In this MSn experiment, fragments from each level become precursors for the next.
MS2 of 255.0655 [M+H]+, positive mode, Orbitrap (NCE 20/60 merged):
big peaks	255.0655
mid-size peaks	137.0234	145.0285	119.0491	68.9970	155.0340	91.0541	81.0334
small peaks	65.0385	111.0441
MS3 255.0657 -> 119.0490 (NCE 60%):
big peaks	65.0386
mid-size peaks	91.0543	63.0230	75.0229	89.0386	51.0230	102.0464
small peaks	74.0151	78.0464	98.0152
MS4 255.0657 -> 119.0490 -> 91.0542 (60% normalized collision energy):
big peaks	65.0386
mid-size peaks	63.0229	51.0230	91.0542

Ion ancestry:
C15H11O4+ -(C7H4O3)-> C8H7O+ -(CO)-> C7H7+
formula	C15H10O4
class	Flavones
smiles	O=c1cc(-c2ccc(O)cc2)oc2cc(O)ccc12
name	7,4'-Dihydroxyflavone
reported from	Glycyrrhiza inflata, Vicia faba, Glycyrrhiza yunnanensis, Glycyrrhiza pallidiflora, among others
